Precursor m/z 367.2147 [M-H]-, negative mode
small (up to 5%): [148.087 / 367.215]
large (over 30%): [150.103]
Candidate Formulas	C21H28N4O2 (+2.0 ppm), C19H38Cl2O2 (-7.9 ppm), C13H29FN6O5 (+9.9 ppm); 41 CHNOPSFCl formulas within 10 ppm
Formula	C21H28N4O2
Smiles	O=C(NC(CC1CCOC1)c1ccccc1)N1CCCC(c2ncc[nH]2)C1
Instrument	Bruker timsTOF Pro 2
Collision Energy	20/40/60 eV combined
Ccs	202.7
